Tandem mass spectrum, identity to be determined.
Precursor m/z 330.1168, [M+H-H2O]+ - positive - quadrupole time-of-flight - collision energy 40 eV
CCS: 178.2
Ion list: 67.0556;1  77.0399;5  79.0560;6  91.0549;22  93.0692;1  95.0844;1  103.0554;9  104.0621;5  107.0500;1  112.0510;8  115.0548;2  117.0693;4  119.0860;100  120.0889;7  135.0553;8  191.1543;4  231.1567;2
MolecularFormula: C18H21NO4S. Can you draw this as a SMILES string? c1c(C)cc(C)c(S(=O)(=O)NCc2ccccc2CC(=O)O)c1C.
